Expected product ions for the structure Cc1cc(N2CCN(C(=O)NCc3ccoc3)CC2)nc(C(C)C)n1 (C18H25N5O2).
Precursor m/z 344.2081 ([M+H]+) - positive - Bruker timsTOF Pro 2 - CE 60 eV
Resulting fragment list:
{"peakList": [[135.092,11,"C8H11N2+"],[136.095,30],[137.108,21,"C8H13N2+"],[151.124,12,"C9H15N2+"],[152.119,23,"C8H14N3+"],[162.103,23,"C9H12N3+"],[163.110,17],[164.119,42,"C9H14N3+"],[178.135,67,"C10H16N3+"],[205.145,33,"C11H17N4+"],[221.177,100,"C12H21N4+"]]}
Collision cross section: 181.4
